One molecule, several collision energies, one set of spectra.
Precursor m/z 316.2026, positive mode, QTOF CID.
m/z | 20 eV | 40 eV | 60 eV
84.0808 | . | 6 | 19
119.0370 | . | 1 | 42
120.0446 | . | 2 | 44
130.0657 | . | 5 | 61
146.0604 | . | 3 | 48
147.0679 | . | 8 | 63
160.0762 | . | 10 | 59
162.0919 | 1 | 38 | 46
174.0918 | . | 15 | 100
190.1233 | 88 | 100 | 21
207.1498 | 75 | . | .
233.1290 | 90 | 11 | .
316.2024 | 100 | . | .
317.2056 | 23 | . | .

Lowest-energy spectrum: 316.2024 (C18H26N3O2+) on top. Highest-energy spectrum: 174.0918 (C11H12NO+) on top.
Which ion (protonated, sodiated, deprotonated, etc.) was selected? [M+H]+
Peak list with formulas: 233.1290 C13H17N2O2+; 207.1498 C12H19N2O+; 190.1233 C12H16NO+; 174.0918 C11H12NO+; 162.0919 C10H12NO+; 160.0762 C10H10NO+; 147.0679 C9H9NO+; 146.0604 C9H8NO+
Candidate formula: C18H25N3O2
Best-matching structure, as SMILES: N(C(=O)NC1CC=CC1)C1CCCN(c2ccccc2OC)C1
